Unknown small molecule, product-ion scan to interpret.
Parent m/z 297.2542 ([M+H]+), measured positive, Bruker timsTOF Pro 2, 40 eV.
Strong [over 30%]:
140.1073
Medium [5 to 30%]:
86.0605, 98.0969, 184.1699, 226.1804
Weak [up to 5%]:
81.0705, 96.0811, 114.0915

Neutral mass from [M+H]+: 297.2542 - 1.0073 = 296.2469 Da.
My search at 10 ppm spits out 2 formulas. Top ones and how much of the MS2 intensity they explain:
C17H32N2O2 +1.8 ppm, 100%
C10H29FN8O +7.0 ppm, 16%
C17H32N2O2 explains the most fragment signal, so it is taken as the formula (+1.8 ppm, 3 rings plus double bonds).
Subformula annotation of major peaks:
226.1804 C13H24NO2+, loss of C4H9N
184.1699 C11H22NO+, loss of C6H11NO
140.1073 C8H14NO+, loss of C9H19NO
98.0969 C6H12N+, loss of C11H21NO2
86.0605 C4H8NO+, loss of C13H25NO
81.0705 C6H9+, loss of C11H24N2O2
Suggested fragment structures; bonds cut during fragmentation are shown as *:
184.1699 *CCN(*)CCCCC1CCOCC1
140.1073 *CCN(CC(*)(C)C)C(C)=O
Annotated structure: 1-{3,3-dimethyl-4-[4-(oxan-4-yl)butyl]piperazin-1-yl}ethan-1-one (C17H32N2O2), CC(=O)N1CCN(CCCCC2CCOCC2)C(C)(C)C1
